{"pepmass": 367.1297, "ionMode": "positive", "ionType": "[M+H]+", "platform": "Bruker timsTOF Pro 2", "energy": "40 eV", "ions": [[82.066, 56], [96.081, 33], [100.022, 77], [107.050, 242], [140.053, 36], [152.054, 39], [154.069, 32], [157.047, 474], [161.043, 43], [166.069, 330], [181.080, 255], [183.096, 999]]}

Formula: C18H20F2N2O2S
Smiles: Cc1cnc(C2CCN(C(=O)Cc3ccc(OC(F)F)cc3)CC2)s1
